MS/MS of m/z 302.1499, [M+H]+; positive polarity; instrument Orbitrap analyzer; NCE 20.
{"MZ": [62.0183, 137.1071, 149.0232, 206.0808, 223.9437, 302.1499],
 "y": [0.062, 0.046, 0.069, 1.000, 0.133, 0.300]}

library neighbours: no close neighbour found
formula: C16H19N3O3
fragments: 206.0808 C11H12NO3+, 149.0232 C8H5O3+, 137.1071 C8H13N2+
rdbe: 9
smiles: c12ccc(C(=O)NC(C)Cn3nc(C)cc3C)cc1OCO2
